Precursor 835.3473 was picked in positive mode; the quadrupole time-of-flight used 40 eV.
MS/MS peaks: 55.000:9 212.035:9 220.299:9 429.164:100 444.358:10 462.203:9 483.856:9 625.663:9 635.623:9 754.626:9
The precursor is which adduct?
[2M+Na]+
Composition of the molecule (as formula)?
C20H27ClN4O3
Structure, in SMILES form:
Cn1c(CNC(=O)N2CCC(OCC3CCOC3)CC2)nc2cccc(Cl)c21
Name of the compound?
N-[(7-chloro-1-methyl-1H-1,3-benzodiazol-2-yl)methyl]-4-[(oxolan-3-yl)methoxy]piperidine-1-carboxamide
